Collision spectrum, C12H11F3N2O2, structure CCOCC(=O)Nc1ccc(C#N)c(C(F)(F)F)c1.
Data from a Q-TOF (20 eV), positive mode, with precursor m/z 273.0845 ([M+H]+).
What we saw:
167.040  0.036
179.043  0.117
187.048  0.578
188.056  0.025
199.048  0.918
209.054  0.050
215.079  0.142
227.042  0.046
245.054  0.109
245.094  0.030
253.078  0.163
273.084  1.000
